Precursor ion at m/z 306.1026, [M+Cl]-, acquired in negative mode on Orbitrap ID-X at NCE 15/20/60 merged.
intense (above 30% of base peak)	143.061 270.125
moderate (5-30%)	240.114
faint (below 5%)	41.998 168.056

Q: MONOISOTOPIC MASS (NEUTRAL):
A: 271.1321
Q: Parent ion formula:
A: C15H17ClN3O2-
Q: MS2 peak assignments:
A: 270.125 C15H16N3O2-; 240.114 C14H14N3O-; 143.061 C9H7N2-
Q: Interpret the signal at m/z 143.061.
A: C9H7N2-
Q: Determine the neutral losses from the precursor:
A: ClH (hydrogen chloride) to 270.125
Q: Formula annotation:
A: C15H17N3O2
Q: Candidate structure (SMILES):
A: CC1(CNC(=O)c2cnc(-c3ccccc3)[nH]2)COC1
